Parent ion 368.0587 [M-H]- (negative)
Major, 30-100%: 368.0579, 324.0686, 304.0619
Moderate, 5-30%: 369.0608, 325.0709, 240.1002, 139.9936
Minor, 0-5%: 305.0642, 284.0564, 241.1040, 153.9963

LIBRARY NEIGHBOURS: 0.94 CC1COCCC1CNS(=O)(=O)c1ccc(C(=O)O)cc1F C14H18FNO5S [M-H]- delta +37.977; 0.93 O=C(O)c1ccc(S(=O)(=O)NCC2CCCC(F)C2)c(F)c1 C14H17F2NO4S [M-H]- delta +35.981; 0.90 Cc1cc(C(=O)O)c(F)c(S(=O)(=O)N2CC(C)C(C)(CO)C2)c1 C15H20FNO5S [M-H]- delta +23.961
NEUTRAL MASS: 369.0658
FORMULA: C14H15F4NO4S
NEUTRAL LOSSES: CO2 (carbon dioxide) to 324.0686
SMILES: O=C(O)c1ccc(S(=O)(=O)NC2CCCCC2C(F)(F)F)c(F)c1
INSTRUMENT: Bruker timsTOF Pro 2
COLLISION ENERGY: 20 eV
CCS: 179.2
